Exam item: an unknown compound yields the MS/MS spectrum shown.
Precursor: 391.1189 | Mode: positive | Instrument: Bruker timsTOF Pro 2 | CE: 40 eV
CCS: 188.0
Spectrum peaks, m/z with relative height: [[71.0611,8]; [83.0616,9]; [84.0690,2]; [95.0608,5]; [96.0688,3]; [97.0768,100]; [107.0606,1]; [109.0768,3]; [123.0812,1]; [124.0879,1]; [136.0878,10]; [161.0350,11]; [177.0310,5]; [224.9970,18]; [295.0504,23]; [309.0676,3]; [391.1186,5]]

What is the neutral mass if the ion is [M+H]+? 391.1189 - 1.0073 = 390.1116 Da.
Q: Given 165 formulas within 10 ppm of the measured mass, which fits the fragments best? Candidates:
C16H15F5N4O2 +0.3 ppm, 100%
C16H18N6O4S +1.5 ppm, 100%
C17H14N10S -1.9 ppm, 100%
C11H13F3N10O3 -2.0 ppm, 100%
Fragment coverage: C16H18N6O4S equals C17H14N10S. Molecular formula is C16H18N6O4S (+1.5 ppm, RDBE 11).
Annotated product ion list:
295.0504 C11H11N4O4S+, loss of C5H8N2
224.9970 C8H5N2O4S+, loss of C8H14N4
161.0350 C8H5N2O2+, loss of C8H14N4O2S
136.0878 C7H10N3+, loss of C9H9N3O4S
97.0768 C5H9N2+, loss of C11H10N4O4S
Annotated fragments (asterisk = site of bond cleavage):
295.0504 *CNCCN(*)S(=O)(=O)c1ccc2[nH]c(=O)[nH]c(=O)c2c1
224.9970 *S(=O)(=O)c1ccc2[nH]c(=O)[nH]c(=O)c2c1
161.0350 *c1ccc2[nH]c(=O)[nH]c(=O)c2c1
136.0878 *CNCC(*)c1nccn1C
Spectrum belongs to 6-{[2-(1-methyl-1H-imidazol-2-yl)piperazin-1-yl]sulfonyl}-1,2,3,4-tetrahydroquinazoline-2,4-dione (C16H18N6O4S); structure given as Cn1ccnc1C1CNCCN1S(=O)(=O)c1ccc2[nH]c(=O)[nH]c(=O)c2c1.
